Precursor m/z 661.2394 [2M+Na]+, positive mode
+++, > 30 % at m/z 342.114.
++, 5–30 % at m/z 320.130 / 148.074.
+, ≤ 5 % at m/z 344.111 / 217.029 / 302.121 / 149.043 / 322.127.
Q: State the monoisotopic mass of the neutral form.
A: 319.1242
Q: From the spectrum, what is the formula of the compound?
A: C17H21NO3S
Q: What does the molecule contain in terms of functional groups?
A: carboxylic acid, amide, thioether, benzene ring
Q: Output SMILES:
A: CC(CN(C(=O)C1SCCc2ccccc21)C1CC1)C(=O)O
Q: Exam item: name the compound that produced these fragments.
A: 3-[N-cyclopropyl-1-(3,4-dihydro-1H-2-benzothiopyran-1-yl)formamido]-2-methylpropanoic acid
Q: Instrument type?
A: Bruker timsTOF Pro 2
Q: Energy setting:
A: 40 eV
Q: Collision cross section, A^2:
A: 236.6
